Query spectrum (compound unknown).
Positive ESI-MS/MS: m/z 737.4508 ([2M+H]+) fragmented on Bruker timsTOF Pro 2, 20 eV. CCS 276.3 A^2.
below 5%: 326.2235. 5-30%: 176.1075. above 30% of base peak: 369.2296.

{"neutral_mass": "368.2212", "precursor_ion": "C42H57N8O4+", "fragments": "369.2296 C21H29N4O2+; 176.1075 C11H14NO+", "formula": "C21H28N4O2", "rdbe": "10", "groups": "amide, urea, benzene ring, piperidine", "smiles": "CC(C)C(=O)Nc1ccc(CNC(=O)N2CCC(n3cccc3)CC2)cc1"}
